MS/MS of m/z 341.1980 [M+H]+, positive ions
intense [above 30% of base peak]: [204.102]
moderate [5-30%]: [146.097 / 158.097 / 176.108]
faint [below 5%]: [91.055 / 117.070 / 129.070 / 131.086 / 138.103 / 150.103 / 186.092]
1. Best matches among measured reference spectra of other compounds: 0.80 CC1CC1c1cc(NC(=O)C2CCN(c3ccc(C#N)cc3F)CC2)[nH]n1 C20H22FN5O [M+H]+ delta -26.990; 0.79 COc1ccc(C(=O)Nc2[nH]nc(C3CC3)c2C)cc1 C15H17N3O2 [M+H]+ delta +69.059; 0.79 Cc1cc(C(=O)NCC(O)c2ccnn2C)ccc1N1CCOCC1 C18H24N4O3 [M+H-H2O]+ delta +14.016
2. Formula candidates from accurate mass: C12H24N10S (+0.3 ppm), C19H24N4O2 (+2.3 ppm), C19H32OS2 (+3.7 ppm); 37 CHNOPSFCl formulas within 10 ppm
3. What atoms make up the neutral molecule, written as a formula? C19H24N4O2
4. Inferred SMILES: O=C(O)C1(c2ccccc2)CCN(Cc2nnc3n2CCCCC3)C1
5. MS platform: Bruker timsTOF Pro 2
6. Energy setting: 40 eV
7. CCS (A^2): 183.2
